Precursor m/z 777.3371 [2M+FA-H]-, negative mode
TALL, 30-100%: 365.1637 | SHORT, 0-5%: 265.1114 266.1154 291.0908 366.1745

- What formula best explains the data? C20H22N4O3
- Give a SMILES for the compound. CC(C)(C)OC(=O)NCc1ccc(C(=O)Nc2cccc3cn[nH]c23)cc1
- Instrument: Bruker timsTOF Pro 2
- Which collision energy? 40 eV
- CCS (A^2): 275.5
